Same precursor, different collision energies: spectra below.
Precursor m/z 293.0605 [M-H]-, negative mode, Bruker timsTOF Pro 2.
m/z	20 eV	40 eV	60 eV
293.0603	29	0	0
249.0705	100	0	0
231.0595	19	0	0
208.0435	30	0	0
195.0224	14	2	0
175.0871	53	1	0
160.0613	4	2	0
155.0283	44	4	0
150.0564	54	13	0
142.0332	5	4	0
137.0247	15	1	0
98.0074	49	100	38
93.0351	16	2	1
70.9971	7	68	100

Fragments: 249.0705 C12H13N2O2S-, 231.0595 C12H11N2OS-, 155.0283 C6H7N2OS-, 150.0564 C8H8NO2-, 137.0247 C7H5O3-, 98.0074 C4H4NS-, 93.0351 C6H5O-
Formula: C13H14N2O4S
Name: 2-methyl-5-{[N-methyl-1-(4-methyl-1,3-thiazol-5-yl)formamido]methyl}furan-3-carboxylic acid
Smiles: Cc1ncsc1C(=O)N(C)Cc1cc(C(=O)O)c(C)o1
